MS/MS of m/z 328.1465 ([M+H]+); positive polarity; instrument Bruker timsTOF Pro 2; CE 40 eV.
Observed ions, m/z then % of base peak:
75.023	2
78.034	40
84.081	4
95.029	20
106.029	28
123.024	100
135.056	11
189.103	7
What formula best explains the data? C18H18FN3O2
Identify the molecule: 4-fluoro-N-[1-(pyridine-2-carbonyl)piperidin-4-yl]benzamide
Output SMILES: O=C(NC1CCN(C(=O)c2ccccn2)CC1)c1ccc(F)cc1
